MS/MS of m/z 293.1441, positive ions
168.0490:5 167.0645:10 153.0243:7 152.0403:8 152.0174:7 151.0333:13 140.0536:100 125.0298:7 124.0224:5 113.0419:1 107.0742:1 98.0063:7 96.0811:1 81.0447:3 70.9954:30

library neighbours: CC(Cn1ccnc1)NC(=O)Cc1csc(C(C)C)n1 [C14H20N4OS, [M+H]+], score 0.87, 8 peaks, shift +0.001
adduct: [M+H]+
formula: C14H20N4OS
fragments: 167.0645 C8H11N2S+; 152.0403 C7H8N2S+; 152.0174 C7H6NOS+; 151.0333 C7H7N2S+; 140.0536 C7H10NS+
groups: amide; pyrazole; thiazole
smiles: CC(Cn1cccn1)NC(=O)Cc1csc(C(C)C)n1
name: 2-[2-(propan-2-yl)-1,3-thiazol-4-yl]-N-[1-(1H-pyrazol-1-yl)propan-2-yl]acetamide
instrument: Bruker timsTOF Pro 2
collision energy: 60 eV
ccs: 167.9
